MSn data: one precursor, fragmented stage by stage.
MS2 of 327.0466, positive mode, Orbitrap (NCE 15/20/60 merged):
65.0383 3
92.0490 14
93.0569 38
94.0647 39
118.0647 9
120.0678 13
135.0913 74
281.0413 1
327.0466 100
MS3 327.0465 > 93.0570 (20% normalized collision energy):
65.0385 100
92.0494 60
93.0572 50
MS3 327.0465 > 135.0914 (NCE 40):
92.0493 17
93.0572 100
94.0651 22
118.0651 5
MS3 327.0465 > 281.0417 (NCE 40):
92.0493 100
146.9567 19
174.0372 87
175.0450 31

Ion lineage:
C13H15N2O4S2+ -(C7H8NO4S2)-> C6H7N+
C13H15N2O4S2+ -(C5H4O4S2)-> C8H11N2+
C13H15N2O4S2+ -(CH2O2)-> C12H13N2O2S2+
ADDUCT: [M+H]+
FORMULA: C13H14N2O4S2
SMILES: CC(C(=O)O)N(Cc1cccnc1)S(=O)(=O)c1ccsc1
NAME: 2-{N-[(pyridin-3-yl)methyl]thiophene-3-sulfonamido}propanoic acid
